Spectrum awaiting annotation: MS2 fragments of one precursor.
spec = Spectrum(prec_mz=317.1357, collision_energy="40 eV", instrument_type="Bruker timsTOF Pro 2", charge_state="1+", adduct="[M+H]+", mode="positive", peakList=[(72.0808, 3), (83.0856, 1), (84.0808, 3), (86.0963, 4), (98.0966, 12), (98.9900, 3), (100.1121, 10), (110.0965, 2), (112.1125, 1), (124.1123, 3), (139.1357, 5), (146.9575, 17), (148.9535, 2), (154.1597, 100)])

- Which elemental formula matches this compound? C14H24N2O2S2
- What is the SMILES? c1csc(S(=O)(=O)NC(C)(C)CN2CCCCCC2)c1
- What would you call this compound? N-[1-(azepan-1-yl)-2-methylpropan-2-yl]thiophene-2-sulfonamide
